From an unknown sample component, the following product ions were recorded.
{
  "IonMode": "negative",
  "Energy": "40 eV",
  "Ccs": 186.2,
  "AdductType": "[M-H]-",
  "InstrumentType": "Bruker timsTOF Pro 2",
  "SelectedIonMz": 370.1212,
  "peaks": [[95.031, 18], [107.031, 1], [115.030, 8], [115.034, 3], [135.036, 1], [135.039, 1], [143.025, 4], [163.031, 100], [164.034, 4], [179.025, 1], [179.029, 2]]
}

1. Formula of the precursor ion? C19H17FN3O4-
2. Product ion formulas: 95.031 C6H4F-
3. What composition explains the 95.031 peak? C6H4F-
4. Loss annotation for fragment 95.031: C13H13N3O4
5. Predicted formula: C19H18FN3O4
6. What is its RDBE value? 12
7. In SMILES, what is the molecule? CCOc1ccc(-c2nonc2NC(=O)c2ccccc2F)cc1OCC
8. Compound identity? N-[4-(3,4-diethoxyphenyl)-1,2,5-oxadiazol-3-yl]-2-fluorobenzamide
